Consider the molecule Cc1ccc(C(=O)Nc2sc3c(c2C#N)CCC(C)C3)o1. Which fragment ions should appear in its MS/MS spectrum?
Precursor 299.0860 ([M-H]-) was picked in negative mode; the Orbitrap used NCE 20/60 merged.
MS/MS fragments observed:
81.034 <100> C5H5O- | 148.009 <26> C7H4N2S- | 149.017 <30> C7H5N2S- | 164.053 <93> C9H10NS- | 174.996 <27> C8H3N2OS- | 176.053 <64> C10H10NS- | 189.048 <25> C10H9N2S- | 190.056 <87> C10H10N2S- | 257.038 <68> C13H9N2O2S- | 299.086 <1000> C16H15N2O2S-
